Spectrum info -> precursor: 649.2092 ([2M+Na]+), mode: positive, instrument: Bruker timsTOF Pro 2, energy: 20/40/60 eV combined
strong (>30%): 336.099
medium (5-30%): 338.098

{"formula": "C13H19N3O4S", "rdbe": "6"}
